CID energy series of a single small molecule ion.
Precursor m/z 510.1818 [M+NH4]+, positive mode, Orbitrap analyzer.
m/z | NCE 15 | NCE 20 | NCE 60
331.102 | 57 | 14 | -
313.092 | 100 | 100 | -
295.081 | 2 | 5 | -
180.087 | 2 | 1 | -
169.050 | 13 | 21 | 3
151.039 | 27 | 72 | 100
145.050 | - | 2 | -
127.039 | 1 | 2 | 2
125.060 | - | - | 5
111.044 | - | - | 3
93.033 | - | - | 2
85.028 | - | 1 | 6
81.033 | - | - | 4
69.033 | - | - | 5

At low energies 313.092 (C14H17O8+) dominates the spectrum; 151.039 (C8H7O3+) does so at high energies.
Fragment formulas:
331.102 C14H19O9+, 313.092 C14H17O8+, 169.050 C8H9O4+, 151.039 C8H7O3+
Which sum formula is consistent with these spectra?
C20H28O14
Identity:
6-O-Vanilloylsucrose
Molecular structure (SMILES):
COc1cc(C(=O)OCC2OC(OC3(CO)OC(CO)C(O)C3O)C(O)C(O)C2O)ccc1O
